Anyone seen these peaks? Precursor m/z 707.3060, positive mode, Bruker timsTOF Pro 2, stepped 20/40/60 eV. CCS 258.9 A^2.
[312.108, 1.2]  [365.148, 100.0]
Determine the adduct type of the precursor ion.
[2M+Na]+
Formula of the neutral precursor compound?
C19H22N2O4
Degrees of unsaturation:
10
